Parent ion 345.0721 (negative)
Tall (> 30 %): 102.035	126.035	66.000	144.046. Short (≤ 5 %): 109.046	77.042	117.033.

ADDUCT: [M-H]-
NEUTRAL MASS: 346.0787
CANDIDATE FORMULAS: C14H16F2N2O4S (-1.5 ppm), C17H15FN2O3S (+1.8 ppm), C9H19FN4O5S2 (+3.7 ppm), C12H19ClF3N2O2P (-9.0 ppm); 112 CHNOPSFCl formulas within 10 ppm
FORMULA: C17H15FN2O3S
FRAGMENTS: 144.046 C9H6NO-, 126.035 C9H4N-
SMILES: Cc1ccc(F)cc1S(=O)(=O)NCc1ncc(-c2ccccc2)o1
INSTRUMENT: Bruker timsTOF Pro 2
COLLISION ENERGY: 60 eV
CCS: 174.8
